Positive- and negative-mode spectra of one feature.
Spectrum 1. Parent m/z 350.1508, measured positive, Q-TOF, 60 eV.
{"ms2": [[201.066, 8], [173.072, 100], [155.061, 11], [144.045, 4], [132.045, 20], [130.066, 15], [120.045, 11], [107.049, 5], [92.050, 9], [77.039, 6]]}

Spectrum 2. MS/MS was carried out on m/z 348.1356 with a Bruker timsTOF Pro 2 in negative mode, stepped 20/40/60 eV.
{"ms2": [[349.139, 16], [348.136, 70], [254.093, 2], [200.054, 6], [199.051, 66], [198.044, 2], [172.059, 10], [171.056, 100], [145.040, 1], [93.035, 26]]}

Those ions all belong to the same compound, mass 349.1435 from 350.1508 as [M+H]+; 349.1429 from 348.1356 as [M-H]-.
Question: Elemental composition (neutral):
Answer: C20H19N3O3
Question: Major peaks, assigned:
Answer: from the [M+H]+ precursor, 173.072 C10H9N2O+, 155.061 C10H7N2+, 132.045 C8H6NO+, 130.066 C9H8N+, 92.050 C6H6N+
Question: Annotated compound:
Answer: 2-[3-oxo-3-(3-phenoxyazetidin-1-yl)propyl]-3,4-dihydroquinazolin-4-one
Question: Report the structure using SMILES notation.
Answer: O=C(CCc1nc2ccccc2c(=O)[nH]1)N1CC(Oc2ccccc2)C1
